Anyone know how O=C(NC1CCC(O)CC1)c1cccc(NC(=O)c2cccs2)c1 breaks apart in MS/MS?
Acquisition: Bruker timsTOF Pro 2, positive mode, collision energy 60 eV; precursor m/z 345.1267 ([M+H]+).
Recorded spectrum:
110.9908	1.00
81.0702	0.07
79.0547	0.07
169.0517	0.06
184.0221	0.05
170.0599	0.04
147.0266	0.03
174.0380	0.03
202.0328	0.03
77.0387	0.02
130.0654	0.02
82.9957	0.02
230.0298	0.02
92.0506	0.02
